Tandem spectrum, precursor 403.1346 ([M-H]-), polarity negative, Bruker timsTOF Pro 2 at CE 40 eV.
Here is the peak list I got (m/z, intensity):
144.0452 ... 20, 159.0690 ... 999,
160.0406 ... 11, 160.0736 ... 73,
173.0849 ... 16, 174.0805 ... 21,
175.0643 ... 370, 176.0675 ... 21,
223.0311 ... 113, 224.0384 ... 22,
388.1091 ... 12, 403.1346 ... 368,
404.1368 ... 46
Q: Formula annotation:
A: C20H24N2O5S
Q: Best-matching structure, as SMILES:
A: c12ccc(S(=O)(=O)N3CCOCC3c3ccc(CC)o3)cc1C(C)(C)C(=O)N2
